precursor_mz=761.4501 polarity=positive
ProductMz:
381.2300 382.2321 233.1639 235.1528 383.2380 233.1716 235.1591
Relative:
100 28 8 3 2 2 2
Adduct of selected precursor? [2M+H]+. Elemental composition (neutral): C22H28N4O2. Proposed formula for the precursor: C44H57N8O4+. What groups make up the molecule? amide; benzene ring; piperazine; pyrazole. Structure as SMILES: c1ccc(CCCC(=O)N2CCN(C(=O)C3CCc4cn[nH]c4C3)CC2)cc1. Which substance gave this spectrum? 4-phenyl-1-[4-(4,5,6,7-tetrahydro-1H-indazole-6-carbonyl)piperazin-1-yl]butan-1-one. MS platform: Bruker timsTOF Pro 2. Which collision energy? 40 eV. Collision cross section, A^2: 267.9.
